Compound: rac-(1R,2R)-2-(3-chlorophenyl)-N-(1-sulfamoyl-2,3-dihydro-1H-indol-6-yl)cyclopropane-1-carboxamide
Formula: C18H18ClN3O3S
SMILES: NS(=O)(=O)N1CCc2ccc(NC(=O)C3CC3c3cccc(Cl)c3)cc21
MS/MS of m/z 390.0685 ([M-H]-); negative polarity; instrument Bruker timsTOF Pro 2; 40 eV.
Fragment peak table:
63.9611 4 O2S-; 77.9647 100 NO2S-; 133.0775 4 C8H9N2-; 172.0648 4; 177.0111 7 C10H6ClO-; 185.0743 4; 311.0954 8 C18H16ClN2O-
